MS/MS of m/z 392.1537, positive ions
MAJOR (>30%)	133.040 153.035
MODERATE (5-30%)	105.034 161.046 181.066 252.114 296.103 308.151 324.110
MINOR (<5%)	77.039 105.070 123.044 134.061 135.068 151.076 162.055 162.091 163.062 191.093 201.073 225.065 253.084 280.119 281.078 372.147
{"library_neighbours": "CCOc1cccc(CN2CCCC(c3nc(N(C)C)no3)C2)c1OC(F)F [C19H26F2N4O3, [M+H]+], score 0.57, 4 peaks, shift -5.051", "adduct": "[M+H]+", "neutral_mass": "391.1456", "formula": "C18H19F2N5O3", "smiles": "CCOc1cc(CN(C)C(=O)c2cnc3c(c2)nnn3C)ccc1OC(F)F", "instrument": "Bruker timsTOF Pro 2", "collision_energy": "40 eV", "ccs": "179.5"}
